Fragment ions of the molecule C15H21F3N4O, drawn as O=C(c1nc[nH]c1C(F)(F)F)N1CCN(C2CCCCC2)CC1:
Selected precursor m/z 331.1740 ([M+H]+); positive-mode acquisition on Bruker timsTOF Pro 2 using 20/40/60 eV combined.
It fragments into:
peaks = [(87.0921, 0.11, "C4H11N2+"), (162.0285, 0.07, "C5H3F3N3+"), (163.0128, 0.12, "C5H2F3N2O+"), (169.1708, 0.24, "C10H21N2+"), (206.0546, 0.19, "C7H7F3N3O+"), (229.0905, 0.07, "C9H11F2N4O+"), (249.0968, 0.20, "C9H12F3N4O+"), (331.1748, 1.00, "C15H22F3N4O+")]
CCS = 176.8
